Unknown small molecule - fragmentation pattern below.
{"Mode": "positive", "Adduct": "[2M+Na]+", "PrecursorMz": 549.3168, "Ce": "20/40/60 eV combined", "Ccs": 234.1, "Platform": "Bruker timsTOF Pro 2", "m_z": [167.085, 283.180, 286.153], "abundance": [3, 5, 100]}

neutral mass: 263.1634
precursor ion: C28H42N6NaO4+
fragments: 286.153 C14H21N3NaO2+
formula: C14H21N3O2
rdbe: 6
groups: amide
smiles: C1CCC(C(=O)NC2(c3noc(C)n3)CCCC2)C1
name: N-[1-(5-methyl-1,2,4-oxadiazol-3-yl)cyclopentyl]cyclopentanecarboxamide
